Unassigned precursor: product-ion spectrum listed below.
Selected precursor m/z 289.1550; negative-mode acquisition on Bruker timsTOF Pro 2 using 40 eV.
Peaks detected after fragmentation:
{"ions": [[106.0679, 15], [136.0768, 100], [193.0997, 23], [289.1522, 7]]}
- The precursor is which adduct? [M-H]-
- Proposed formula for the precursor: C16H21N2O3-
- Write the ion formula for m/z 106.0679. C7H8N-
- What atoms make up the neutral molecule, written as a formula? C16H22N2O3
- Predicted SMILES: COCc1cccc(NC(=O)CN2CCCCCC2=O)c1
